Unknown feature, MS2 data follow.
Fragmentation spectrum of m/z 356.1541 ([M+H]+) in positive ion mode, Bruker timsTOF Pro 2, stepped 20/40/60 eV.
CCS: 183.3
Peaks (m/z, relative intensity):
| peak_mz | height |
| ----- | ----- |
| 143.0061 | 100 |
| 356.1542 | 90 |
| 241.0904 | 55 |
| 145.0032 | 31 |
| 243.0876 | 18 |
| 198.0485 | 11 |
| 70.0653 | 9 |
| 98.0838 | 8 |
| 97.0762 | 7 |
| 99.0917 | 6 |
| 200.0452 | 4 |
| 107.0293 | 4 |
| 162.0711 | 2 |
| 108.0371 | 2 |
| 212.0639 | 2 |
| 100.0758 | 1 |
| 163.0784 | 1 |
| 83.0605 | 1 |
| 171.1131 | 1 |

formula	C17H23ClFN3O2
smiles	c1cc(F)cc(Cl)c1CN1CCN(CC(=O)N2CCOCC2)CC1
name	2-{4-[(2-chloro-4-fluorophenyl)methyl]piperazin-1-yl}-1-(morpholin-4-yl)ethan-1-one
